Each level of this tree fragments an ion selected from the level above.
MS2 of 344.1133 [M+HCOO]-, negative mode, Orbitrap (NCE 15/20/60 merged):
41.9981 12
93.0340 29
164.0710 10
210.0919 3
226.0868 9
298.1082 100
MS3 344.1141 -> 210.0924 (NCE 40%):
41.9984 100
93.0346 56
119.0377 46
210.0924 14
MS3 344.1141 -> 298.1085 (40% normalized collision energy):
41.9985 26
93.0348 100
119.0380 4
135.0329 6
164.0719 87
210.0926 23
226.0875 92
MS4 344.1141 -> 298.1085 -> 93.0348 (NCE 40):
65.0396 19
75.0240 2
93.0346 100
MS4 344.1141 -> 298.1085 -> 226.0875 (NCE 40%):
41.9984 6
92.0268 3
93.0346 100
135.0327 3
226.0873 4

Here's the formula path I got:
C18H18NO6- -(C4H6O5)-> C14H12NO-
C18H18NO6- -(CH2O2)-> C17H16NO4- -(C11H11NO3)-> C6H5O-
C18H18NO6- -(CH2O2)-> C17H16NO4- -(C3H4O2)-> C14H12NO2-
{"formula": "C17H17NO4", "smiles": "CCOc1ccc(C(=O)NCc2cccc(C(=O)O)c2)cc1"}
